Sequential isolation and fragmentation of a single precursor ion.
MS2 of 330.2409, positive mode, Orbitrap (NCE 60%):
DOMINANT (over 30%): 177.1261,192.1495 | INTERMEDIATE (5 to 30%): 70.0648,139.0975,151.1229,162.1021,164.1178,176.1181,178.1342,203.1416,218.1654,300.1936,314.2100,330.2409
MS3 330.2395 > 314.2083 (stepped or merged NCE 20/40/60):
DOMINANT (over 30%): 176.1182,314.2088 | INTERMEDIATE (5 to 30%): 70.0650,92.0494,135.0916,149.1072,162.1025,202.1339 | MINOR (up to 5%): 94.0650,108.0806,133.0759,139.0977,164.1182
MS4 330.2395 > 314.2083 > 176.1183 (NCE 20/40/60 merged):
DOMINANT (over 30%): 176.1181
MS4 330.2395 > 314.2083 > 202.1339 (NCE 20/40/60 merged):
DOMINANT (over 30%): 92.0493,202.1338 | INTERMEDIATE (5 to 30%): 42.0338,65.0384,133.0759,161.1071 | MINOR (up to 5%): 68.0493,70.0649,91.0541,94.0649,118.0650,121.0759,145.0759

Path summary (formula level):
C17H28N7+ -(CH4)-> C16H24N7+ -(C6H10N4)-> C10H14N3+
C17H28N7+ -(CH4)-> C16H24N7+ -(C4H8N4)-> C12H16N3+
Which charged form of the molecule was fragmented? [M+H]+
What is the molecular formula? C17H27N7
SMILES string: Cc1nc(N2CCN(CCn3nccn3)CC2)cc(C(C)(C)C)n1
Which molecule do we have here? 4-tert-butyl-2-methyl-6-{4-[2-(2H-1,2,3-triazol-2-yl)ethyl]piperazin-1-yl}pyrimidine
